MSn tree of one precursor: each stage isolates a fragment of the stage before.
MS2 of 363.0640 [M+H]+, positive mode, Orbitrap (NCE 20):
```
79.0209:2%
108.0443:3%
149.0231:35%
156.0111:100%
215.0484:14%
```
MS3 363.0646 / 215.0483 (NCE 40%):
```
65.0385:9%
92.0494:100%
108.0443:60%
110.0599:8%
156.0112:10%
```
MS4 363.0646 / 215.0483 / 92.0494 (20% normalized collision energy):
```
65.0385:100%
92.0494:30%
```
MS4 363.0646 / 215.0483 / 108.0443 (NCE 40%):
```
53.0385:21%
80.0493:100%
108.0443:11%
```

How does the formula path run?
C16H15N2O6S+, minus C8H4O3 gives C8H11N2O3S+, minus C2H5NO3S gives C6H6N+
FORMULA	C16H14N2O6S
SMILES	CC(=O)NS(=O)(=O)c1ccc(NC(=O)c2ccccc2C(=O)O)cc1
NAME	Phthalylsulfacetamide
